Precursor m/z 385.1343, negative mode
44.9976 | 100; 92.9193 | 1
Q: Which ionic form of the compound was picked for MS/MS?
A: [M+HCOO]-
Q: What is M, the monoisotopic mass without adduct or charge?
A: 340.1358
Q: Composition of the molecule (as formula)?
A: C18H20N4OS
Q: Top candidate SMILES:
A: n1(C)nccc1-c1ccc(CCNC(=O)NCc2cccs2)cc1
Q: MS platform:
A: Orbitrap ID-X
Q: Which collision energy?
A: 60% (normalized)
